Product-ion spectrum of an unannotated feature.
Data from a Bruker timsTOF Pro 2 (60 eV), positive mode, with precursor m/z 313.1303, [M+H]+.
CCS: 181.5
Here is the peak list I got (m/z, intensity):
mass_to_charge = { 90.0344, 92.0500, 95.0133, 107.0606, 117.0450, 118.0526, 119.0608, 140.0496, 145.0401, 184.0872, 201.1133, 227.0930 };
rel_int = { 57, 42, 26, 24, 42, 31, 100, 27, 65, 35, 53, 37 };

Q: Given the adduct [M+H]+, what is the neutral mass? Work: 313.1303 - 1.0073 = 312.1230 Da.
Neutral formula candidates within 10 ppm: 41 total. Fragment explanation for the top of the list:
C16H16N4O3 +2.5 ppm, 100%
C10H17N8O2P +5.8 ppm, 100%
C9H13FN10O2 +7.5 ppm, 100%
Coverage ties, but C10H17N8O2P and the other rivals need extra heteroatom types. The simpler C16H16N4O3 is right (+2.5 ppm; RDBE 11).
MS2 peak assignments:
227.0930 C12H11N4O+, loss of C4H6O2
201.1133 C11H13N4+, loss of C5H4O3
184.0872 C11H10N3+, loss of C5H7NO3
140.0496 C10H6N+, loss of C6H11N3O3
95.0133 C5H3O2+, loss of C11H14N4O
92.0500 C6H6N+, loss of C10H11N3O3
90.0344 C6H4N+, loss of C10H13N3O3
Fragment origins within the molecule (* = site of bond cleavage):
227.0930 *C(=O)Nc1cccc(-c2nc(C3CC3)n[nH]2)c1
201.1133 *Nc1cccc(-c2nc(C3CC3)n[nH]2)c1
184.0872 *c1cccc(-c2nc(C3CC3)n[nH]2)c1
95.0133 *C(=O)C1(C(*)=O)CC1
Verdict: O=C(O)C1(C(=O)Nc2cccc(-c3nc(C4CC4)n[nH]3)c2)CC1 (formula C16H16N4O3).
